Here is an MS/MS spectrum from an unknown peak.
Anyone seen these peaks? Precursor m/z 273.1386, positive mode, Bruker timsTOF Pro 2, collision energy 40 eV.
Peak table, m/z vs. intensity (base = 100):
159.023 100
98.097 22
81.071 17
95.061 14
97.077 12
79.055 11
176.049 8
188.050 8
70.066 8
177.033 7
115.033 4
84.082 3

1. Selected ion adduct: [M+H]+
2. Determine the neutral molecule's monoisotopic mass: 272.1307
3. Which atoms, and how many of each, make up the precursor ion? C11H21N4O2S+
4. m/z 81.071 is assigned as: C6H9+
5. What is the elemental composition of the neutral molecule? C11H20N4O2S
6. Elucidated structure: Cc1nc(S(=O)(=O)NCCC2CCCN2)cn1C
